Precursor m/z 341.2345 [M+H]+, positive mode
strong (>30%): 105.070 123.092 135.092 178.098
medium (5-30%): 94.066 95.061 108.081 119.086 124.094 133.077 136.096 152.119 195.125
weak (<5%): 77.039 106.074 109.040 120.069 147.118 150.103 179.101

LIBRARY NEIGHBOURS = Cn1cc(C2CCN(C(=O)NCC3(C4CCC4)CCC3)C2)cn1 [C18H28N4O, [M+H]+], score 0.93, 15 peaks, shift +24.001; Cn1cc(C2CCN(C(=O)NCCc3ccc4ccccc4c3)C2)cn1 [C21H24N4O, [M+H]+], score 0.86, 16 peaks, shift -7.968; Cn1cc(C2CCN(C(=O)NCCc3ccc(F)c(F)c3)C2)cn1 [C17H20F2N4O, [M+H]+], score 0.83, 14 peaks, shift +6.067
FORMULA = C20H28N4O
FRAGMENTS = 178.098 C9H12N3O+, 135.092 C8H11N2+, 123.092 C7H11N2+
GROUPS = urea; benzene ring; pyrrolidine; pyrazole
SMILES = CC(C)(CNC(=O)N1CCC(c2cnn(C)c2)C1)c1ccc(C)cc1
NAME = 3-(1-methyl-1H-pyrazol-4-yl)-N-[2-methyl-2-(4-methylphenyl)propyl]pyrrolidine-1-carboxamide
INSTRUMENT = Bruker timsTOF Pro 2
COLLISION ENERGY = 40 eV
CCS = 185.1
